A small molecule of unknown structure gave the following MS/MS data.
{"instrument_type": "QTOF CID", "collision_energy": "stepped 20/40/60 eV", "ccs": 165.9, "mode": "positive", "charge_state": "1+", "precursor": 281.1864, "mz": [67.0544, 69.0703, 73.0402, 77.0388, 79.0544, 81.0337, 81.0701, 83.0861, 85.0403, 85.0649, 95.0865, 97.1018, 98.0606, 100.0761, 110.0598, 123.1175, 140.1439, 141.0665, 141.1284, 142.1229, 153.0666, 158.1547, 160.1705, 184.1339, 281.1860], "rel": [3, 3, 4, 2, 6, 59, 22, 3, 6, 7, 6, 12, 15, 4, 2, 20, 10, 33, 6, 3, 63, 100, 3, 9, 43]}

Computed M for [M+H]+: 281.1864 - 1.0073 = 280.1791
12 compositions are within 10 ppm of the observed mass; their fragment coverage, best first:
C15H24N2O3 +1.5 ppm, 98%
C9H25N6O2P +5.2 ppm, 56%
C10H25ClN6O +4.6 ppm, 54%
C12H25FN2O4 -2.5 ppm, 39%
The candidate C15H24N2O3 wins on explained fragment intensity; error +1.5 ppm, RDBE 5.
Candidate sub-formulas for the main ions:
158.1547 C9H20NO+, loss of C6H5NO2
153.0666 C7H9N2O2+, loss of C8H16O
141.0665 C6H9N2O2+, loss of C9H16O
123.1175 C9H15+, loss of C6H10N2O3
98.0606 C5H8NO+, loss of C10H17NO2
81.0701 C6H9+, loss of C9H16N2O3
81.0337 C5H5O+, loss of C10H20N2O2
What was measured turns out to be CC(C)(C)C1OCCC1CNC(=O)NCc1ccoc1, i.e. C15H24N2O3.
